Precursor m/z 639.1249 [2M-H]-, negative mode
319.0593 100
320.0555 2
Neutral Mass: 320.0667
Formula: C10H11F3N6OS
Fragments: 319.0593 C10H10F3N6OS-
Instrument: Bruker timsTOF Pro 2
Collision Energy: 20 eV
Ccs: 275.7
